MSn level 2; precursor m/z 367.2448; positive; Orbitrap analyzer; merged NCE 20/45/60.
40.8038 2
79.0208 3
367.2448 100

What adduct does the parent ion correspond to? [M+Na]+. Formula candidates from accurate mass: C19H36O5 (-2.0 ppm), C15H32F4N4 (-2.1 ppm), C20H40S2 (-4.5 ppm); 6 CHNOPSFCl formulas within 5 ppm. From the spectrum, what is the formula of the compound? C19H36O5.
